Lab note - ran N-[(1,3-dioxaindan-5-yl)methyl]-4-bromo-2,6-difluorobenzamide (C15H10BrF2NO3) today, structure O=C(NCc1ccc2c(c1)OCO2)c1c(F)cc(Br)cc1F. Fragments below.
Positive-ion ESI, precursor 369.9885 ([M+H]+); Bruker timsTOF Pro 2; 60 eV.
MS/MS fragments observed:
77.039 (18) <C6H5+>
79.055 (8) <C6H7+>
105.034 (14)
135.045 (100)
140.007 (2) <C7H2F2O+>
218.925 (10) <C7H2BrF2O+>
Collision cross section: 250.2
